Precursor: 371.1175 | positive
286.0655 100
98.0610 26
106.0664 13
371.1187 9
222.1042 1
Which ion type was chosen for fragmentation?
[M+H]+
Formulas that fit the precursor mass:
C18H24ClO4P (+0.4 ppm), C18H18N4O3S (+0.7 ppm), C14H14N10OS (+8.0 ppm), C8H21F3N6O3S2 (+9.1 ppm), C16H28Cl2O3S (-9.2 ppm); 124 CHNOPSFCl formulas within 10 ppm
Elemental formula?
C18H18N4O3S
Major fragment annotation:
286.0655 C14H12N3O2S+; 106.0664 C7H8N+; 98.0610 C5H8NO+
Connectivity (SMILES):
O=C1CCCN1Cc1ccc(NS(=O)(=O)c2c[nH]c3ncccc23)cc1
Instrument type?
Bruker timsTOF Pro 2
CE:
20 eV
CCS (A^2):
177.7
